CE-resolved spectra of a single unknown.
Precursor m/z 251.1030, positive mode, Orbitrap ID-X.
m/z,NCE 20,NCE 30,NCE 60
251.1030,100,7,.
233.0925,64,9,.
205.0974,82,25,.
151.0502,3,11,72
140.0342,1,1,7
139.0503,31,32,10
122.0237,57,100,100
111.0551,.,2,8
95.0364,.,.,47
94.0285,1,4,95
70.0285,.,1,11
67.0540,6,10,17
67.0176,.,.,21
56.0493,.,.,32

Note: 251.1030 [C12H15N2O4+] is the top peak at low CE, replaced by 122.0237 [C6H4NO2+] once the energy is high.
adduct: [M+H]+
formula: C12H14N2O4
smiles: O=C(NCC1(C(=O)O)CCC1)c1cc[nH]c(=O)c1
